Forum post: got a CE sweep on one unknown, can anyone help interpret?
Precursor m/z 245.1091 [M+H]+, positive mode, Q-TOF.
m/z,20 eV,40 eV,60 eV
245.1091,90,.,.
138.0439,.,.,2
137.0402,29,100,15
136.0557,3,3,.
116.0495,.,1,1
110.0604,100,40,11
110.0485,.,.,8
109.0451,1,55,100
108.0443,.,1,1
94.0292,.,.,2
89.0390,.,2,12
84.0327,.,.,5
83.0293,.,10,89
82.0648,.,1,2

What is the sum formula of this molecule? C14H13FN2O. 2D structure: Cc1ccc(F)c(C(=O)Nc2ccncc2C)c1.
